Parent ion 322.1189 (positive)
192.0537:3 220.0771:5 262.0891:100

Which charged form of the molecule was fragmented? [M+H]+
Which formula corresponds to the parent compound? C15H16FN3O4
Neutral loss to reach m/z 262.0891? CH4N2O
What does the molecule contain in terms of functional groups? amide; imide; urea; benzene ring; aryl fluoride
Please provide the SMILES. NC(=O)NC(=O)CCN1C(=O)CC(Cc2ccc(F)cc2)C1=O
Which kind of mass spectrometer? Bruker timsTOF Pro 2
Which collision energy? 20 eV
